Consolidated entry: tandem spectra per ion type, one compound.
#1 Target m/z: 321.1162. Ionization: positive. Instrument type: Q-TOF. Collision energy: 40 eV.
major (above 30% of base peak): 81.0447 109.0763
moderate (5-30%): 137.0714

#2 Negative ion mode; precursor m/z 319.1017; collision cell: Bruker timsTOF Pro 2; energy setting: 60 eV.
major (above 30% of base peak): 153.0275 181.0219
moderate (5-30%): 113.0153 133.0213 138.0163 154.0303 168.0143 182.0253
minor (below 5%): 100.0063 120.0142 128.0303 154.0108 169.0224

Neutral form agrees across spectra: 320.1089 from 321.1162 as [M+H]+; 320.1090 from 319.1017 as [M-H]-.
Question: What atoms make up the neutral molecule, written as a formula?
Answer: C15H14F2N4O2
Question: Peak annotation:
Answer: from the [M+H]+ precursor, 137.0714 C7H9N2O+, 109.0763 C6H9N2+, 81.0447 C4H5N2+
Question: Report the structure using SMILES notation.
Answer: CCn1ccc(CC(=O)N2CC(=O)Nc3cc(F)c(F)cc32)n1
